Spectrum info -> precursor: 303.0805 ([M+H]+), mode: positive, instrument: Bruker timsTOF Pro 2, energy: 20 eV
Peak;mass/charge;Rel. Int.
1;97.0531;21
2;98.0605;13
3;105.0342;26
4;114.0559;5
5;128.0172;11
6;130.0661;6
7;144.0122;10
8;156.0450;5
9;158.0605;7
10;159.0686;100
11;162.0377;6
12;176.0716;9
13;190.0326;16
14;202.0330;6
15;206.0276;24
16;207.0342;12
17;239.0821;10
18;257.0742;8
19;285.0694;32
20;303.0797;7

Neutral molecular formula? C15H14N2O3S
Inferred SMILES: Cc1cc(CS(=O)Cc2cc(-c3ccccc3)on2)no1
